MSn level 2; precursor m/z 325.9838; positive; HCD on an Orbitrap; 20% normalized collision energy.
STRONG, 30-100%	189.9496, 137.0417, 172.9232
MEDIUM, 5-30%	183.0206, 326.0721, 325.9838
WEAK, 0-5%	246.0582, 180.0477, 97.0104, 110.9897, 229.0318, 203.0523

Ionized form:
[M+H]+
Deduce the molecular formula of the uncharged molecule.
C13H12BrNO2S
Which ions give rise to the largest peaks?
246.0582 C13H12NO2S+, 189.9496 C5H5BrNO2+, 180.0477 C9H10NOS+, 172.9232 C5H2BrO2+, 137.0417 C8H9S+
Which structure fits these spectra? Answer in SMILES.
O=C(NCC1(c2ccsc2)CC1)c1ccc(Br)o1
